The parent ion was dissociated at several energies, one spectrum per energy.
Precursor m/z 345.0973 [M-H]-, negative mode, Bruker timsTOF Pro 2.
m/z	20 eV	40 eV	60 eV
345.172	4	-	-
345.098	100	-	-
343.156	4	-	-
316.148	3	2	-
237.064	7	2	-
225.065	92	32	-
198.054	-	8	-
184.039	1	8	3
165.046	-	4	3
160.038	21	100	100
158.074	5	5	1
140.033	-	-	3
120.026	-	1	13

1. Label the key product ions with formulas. 225.065 C11H8F3N2-
2. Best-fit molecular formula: C17H13F3N4O
3. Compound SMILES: Cc1c(C(=O)Nc2cccnc2)cnn1-c1cccc(C(F)(F)F)c1
